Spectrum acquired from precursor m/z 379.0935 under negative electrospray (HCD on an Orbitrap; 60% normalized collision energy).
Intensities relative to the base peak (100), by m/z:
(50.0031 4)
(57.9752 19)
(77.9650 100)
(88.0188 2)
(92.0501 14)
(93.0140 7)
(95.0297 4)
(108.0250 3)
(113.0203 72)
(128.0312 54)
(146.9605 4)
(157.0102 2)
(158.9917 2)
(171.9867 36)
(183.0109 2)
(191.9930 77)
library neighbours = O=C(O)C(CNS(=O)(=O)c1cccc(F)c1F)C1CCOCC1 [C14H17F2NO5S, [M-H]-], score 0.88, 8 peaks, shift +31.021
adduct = [M-H]-
formula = C18H18F2N2O3S
fragments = 113.0203 C6H3F2-; 95.0297 C6H4F-; 93.0140 C6H2F-; 92.0501 C6H6N-; 77.9650 NO2S-; 57.9752 CNS-; 50.0031 C3N-
smiles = O=C(Nc1ccccc1)C1CCN(S(=O)(=O)c2cccc(F)c2F)CC1
